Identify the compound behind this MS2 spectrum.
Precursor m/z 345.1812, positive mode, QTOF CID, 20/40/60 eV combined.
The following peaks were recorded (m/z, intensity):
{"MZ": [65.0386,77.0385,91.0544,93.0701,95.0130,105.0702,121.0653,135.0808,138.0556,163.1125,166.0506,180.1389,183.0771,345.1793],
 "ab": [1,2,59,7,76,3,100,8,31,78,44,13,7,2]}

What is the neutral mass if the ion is [M+H]+? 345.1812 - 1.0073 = 344.1739 Da.
Accurate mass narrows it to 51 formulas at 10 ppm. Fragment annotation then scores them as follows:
C19H24N2O4 +0.9 ppm, 100%
C16H25FN2O5 -2.4 ppm, 100%
C13H25N6O3P +3.9 ppm, 100%
Tied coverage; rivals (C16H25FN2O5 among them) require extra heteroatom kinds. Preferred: C19H24N2O4, +0.9 ppm, RDBE 9.
Here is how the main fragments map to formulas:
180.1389 C11H18NO+, loss of C8H7NO3
166.0506 C8H8NO3+, loss of C11H17NO
163.1125 C11H15O+, loss of C8H10N2O3
138.0556 C7H8NO2+, loss of C12H17NO2
121.0653 C8H9O+, loss of C11H16N2O3
95.0130 C5H3O2+, loss of C14H22N2O2
91.0544 C7H7+, loss of C12H18N2O4; benzyl/tropylium
Fragment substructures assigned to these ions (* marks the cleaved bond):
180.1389 *NC(C)(C)Cc1ccccc1OC
166.0506 *C(=O)C(C)NC(=O)c1ccoc1
163.1125 *C(C)(C)Cc1ccccc1OC
138.0556 *C(C)NC(=O)c1ccoc1
Hence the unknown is COc1ccccc1CC(C)(C)NC(=O)C(C)NC(=O)c1ccoc1, corresponding to C19H24N2O4.
